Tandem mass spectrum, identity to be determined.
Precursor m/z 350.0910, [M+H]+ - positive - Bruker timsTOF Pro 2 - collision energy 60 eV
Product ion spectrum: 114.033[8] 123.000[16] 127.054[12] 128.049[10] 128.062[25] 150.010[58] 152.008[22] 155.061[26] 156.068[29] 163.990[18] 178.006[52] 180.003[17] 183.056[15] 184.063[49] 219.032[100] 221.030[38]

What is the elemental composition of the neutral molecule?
C16H16ClN3O4
Structural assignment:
Cn1cc(C(=O)N2CCOC(C(=O)O)C2)c(-c2ccccc2Cl)n1
